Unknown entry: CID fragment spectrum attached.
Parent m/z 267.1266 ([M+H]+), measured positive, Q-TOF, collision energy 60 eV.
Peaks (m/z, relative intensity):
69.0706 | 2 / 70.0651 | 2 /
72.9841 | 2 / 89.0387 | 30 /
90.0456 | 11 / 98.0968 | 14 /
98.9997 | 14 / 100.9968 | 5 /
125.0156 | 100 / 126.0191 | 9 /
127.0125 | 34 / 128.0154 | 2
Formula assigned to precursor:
C14H20ClN2O+
What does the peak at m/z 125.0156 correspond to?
C7H6Cl+
State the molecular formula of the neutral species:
C14H19ClN2O
Count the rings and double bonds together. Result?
6
Structure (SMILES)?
NCC1CCCN(C(=O)Cc2cccc(Cl)c2)C1
